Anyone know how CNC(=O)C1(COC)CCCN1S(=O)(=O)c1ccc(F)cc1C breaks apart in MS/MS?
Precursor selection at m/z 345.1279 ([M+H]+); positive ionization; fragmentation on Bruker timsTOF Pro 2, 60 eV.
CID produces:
109.0450 100 C7H6F+
82.0650 33 C5H8N+
114.0915 31 C6H12NO+
83.0290 24
80.0494 7 C5H6N+
85.0648 5 C5H9O+
98.0599 4 C5H8NO+
112.0759 3 C6H10NO+
68.0494 3 C4H6N+
86.0600 3 C4H8NO+
67.0416 3 C4H5N+
89.0383 3 C7H5+
CCS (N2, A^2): 170.3
